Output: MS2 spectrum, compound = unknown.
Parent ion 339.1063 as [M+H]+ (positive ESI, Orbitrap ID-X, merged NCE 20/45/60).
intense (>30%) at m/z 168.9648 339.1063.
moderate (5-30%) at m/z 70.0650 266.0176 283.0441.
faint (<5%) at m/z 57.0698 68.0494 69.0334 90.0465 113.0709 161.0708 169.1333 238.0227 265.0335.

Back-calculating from [M+H]+, 339.1063 - 1.0073 yields a neutral mass of 338.0990 Da.
Allowing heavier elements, C16H23BrN2O fits at -1.0 ppm (RDBE 6).
Interpretation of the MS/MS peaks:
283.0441 C12H16BrN2O+, loss of butene (C4H8)
266.0176 C12H13BrNO+, loss of C4H11N
265.0335 C12H14BrN2+, loss of C4H10O
168.9648 C7H6Br+, loss of C9H18N2O
70.0650 C4H8N+, loss of C12H16BrNO; pyrrolinium (proline/pyrrolidine immonium)
68.0494 C4H6N+, loss of C12H18BrNO
57.0698 C4H9+, loss of C12H15BrN2O; butyl cation
Fragmentation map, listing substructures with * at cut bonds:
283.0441 *NC(=O)C1CCN(Cc2ccccc2Br)C1
266.0176 *C(=O)C1CCN(Cc2ccccc2Br)C1
168.9648 *Cc1ccccc1Br
70.0650 *NC(C)(C)C
Answer: 1-[(2-bromophenyl)methyl]-N-tert-butylpyrrolidine-3-carboxamide; C16H23BrN2O; CC(C)(C)NC(=O)C1CCN(Cc2ccccc2Br)C1
Stereo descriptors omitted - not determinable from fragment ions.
